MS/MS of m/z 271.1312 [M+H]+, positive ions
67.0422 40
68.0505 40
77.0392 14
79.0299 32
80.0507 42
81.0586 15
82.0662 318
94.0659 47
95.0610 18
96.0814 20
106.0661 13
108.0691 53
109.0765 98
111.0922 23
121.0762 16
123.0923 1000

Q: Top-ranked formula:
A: C13H14N6O
Q: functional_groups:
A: pyrazole
Q: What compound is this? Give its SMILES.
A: n1ccncc1-c1noc(Cc2c(C)nn(C)c2C)n1
Q: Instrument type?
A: Bruker timsTOF Pro 2
Q: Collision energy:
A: 60 eV
